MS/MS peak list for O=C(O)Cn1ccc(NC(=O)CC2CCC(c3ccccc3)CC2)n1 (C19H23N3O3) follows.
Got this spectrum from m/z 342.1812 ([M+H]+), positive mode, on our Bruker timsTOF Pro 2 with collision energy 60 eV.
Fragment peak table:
ProductMz  rel. int.
69.045  0.07
79.029  0.05
91.054  0.40
96.056  1.00
105.070  0.03
108.055  0.03
115.055  0.04
117.070  0.04
129.070  0.04
141.071  0.03
142.062  0.03
155.086  0.09
CCS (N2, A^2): 195.7
